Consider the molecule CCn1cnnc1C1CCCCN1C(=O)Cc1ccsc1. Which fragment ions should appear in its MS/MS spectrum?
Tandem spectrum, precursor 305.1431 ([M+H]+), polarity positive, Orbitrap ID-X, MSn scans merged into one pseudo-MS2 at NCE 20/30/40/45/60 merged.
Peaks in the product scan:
M/Z | intensity
---: | ---:
43.029 | 17
56.049 | 3
70.040 | 86
84.081 | 97
97.010 | 6
98.071 | 100
160.075 | 4
176.028 | 3
181.145 | 20
186.091 | 7
186.103 | 3
192.059 | 3
204.059 | 3
208.079 | 9
222.070 | 6
305.143 | 37
